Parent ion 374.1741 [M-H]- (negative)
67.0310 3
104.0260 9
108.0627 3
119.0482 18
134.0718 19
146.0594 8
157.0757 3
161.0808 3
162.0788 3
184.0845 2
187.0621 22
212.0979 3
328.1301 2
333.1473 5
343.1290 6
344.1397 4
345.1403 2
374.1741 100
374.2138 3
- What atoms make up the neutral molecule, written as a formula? C20H21N7O
- What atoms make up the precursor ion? C20H20N7O-
- Give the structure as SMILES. Cn1cc(-c2nn(C)cc2C(=O)NCc2cccc(Cn3cccn3)c2)cn1
- MS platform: Bruker timsTOF Pro 2
- Which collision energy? stepped 20/40/60 eV
- CCS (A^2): 197.8
